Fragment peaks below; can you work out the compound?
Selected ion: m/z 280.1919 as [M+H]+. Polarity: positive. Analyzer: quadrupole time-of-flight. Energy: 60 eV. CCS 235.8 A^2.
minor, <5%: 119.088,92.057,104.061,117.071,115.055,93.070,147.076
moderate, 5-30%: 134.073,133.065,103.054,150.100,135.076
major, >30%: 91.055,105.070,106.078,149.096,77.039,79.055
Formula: C16H25NO3
Smiles: COc1c(C)cc(CNCC2(O)CCOCC2)cc1C
